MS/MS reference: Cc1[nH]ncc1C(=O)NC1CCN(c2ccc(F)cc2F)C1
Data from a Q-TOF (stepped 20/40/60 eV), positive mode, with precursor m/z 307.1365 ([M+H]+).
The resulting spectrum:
109.041 100 C5H5N2O+
307.138 44 C15H17F2N4O+
199.105 21 C10H13F2N2+
182.079 17 C10H10F2N+
140.032 7 C7H4F2N+
142.048 3 C7H6F2N+
82.030 2 C4H4NO+
CCS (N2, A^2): 169.5
